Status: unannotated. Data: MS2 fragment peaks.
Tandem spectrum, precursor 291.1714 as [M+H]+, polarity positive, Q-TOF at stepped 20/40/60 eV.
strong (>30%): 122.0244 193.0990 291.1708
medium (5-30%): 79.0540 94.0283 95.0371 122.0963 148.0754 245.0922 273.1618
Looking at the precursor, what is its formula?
C16H23N2O3+
Product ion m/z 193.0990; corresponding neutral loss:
C6H10O
Empirical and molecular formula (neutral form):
C16H22N2O3
Functional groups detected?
amide; pyridine; morpholine
Write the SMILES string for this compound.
CC1(C)CN(C(=O)c2cc[nH]c(=O)c2)CC2(CCCC2)O1
